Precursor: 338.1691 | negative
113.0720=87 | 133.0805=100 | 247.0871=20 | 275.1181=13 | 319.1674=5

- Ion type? [M-H]-
- Exact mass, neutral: 339.1758
- Formulas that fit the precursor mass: C17H23F2N3O2 (+1.6 ppm), C12H24ClF2N7 (+4.1 ppm), C14H27F2N3O2S (-8.3 ppm); 32 CHNOPSFCl formulas within 10 ppm
- Elemental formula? C17H23F2N3O2
- Identify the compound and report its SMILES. CC(NC(=O)NCC1(c2ccc(F)cc2)CCC1)C(=O)NCCF
- Instrument: Bruker timsTOF Pro 2
- Which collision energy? 40 eV
- CCS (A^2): 180.9
